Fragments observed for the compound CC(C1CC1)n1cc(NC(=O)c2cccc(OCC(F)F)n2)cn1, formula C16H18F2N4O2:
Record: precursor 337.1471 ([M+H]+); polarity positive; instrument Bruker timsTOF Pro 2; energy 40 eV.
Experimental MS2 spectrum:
abundant [over 30%]: m/z 158.042 [C7H6F2NO+]	251.075 [C11H9F2N4O+]
less abundant [5 to 30%]: m/z 176.054	186.037 [C8H6F2NO2+]	269.086 [C11H11F2N4O2+]	94.030
low abundance [up to 5%]: m/z 93.022
CCS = 180.8
